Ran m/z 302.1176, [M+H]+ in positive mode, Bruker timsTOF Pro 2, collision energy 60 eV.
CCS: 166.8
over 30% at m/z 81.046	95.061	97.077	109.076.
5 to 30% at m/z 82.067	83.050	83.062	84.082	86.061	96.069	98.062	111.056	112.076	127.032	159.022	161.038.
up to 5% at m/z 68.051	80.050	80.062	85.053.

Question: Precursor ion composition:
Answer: C12H20N3O4S+
Question: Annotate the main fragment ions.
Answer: 112.076 C6H10NO+, 97.077 C5H9N2+, 95.061 C5H7N2+, 82.067 C5H8N+, 81.046 C4H5N2+
Question: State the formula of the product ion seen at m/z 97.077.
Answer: C5H9N2+
Question: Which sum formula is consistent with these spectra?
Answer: C12H19N3O4S
Question: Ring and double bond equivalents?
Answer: 5
Question: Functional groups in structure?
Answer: sulfonamide; morpholine; pyrazole
Question: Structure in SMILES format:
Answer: n1cc(C)c(S(=O)(=O)N2CCOC3COCCC32)n1C
